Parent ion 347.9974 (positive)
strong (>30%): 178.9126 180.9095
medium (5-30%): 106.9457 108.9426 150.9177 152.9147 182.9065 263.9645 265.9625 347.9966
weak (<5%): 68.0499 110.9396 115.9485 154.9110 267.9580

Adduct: [M+H]+
Candidate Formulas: C12H11Cl2N3O3S (+0.9 ppm), C9H7F5N3O2PS (-4.5 ppm), C8H6ClF4N5O2S (+9.9 ppm); 106 CHNOPSFCl formulas within 10 ppm
Formula: C12H11Cl2N3O3S
Smiles: Cc1noc(C2CC(O)CN2C(=O)c2cc(Cl)sc2Cl)n1
Name: (3R,5R)-1-(2,5-dichlorothiophene-3-carbonyl)-5-(3-methyl-1,2,4-oxadiazol-5-yl)pyrrolidin-3-ol
Instrument: Bruker timsTOF Pro 2
Collision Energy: 20/40/60 eV combined
Ccs: 171.4
